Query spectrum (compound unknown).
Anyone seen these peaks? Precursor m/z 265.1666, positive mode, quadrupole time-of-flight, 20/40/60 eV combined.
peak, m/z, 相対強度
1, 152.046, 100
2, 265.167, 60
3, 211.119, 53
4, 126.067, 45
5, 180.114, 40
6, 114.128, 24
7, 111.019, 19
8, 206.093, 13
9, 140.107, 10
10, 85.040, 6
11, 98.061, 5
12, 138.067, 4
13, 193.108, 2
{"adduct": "[M+H]+", "formula": "C13H20N4O2", "smiles": "CCCN(CC1CC1)C(=O)Nc1cc(OC)ncn1"}
